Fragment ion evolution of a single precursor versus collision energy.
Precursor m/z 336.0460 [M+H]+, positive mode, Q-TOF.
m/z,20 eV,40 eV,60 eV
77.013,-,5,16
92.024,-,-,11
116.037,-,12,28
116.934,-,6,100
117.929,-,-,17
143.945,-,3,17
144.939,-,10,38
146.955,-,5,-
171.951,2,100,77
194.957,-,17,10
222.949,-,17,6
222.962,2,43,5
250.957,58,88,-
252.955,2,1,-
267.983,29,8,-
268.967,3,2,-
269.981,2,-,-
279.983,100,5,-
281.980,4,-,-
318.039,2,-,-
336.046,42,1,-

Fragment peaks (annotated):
279.983 C9H7BrN5O+, 267.983 C8H7BrN5O+, 250.957 C8H4BrN4O+, 222.962 C7H4BrN4+, 144.939 C3H2BrN2+, 92.024 C4H2N3+, 77.013 C4HN2+
MolecularFormula:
C13H14BrN5O
Proposed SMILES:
O=C(NCCC1CC1)c1ccc(-n2cc(Br)cn2)nn1
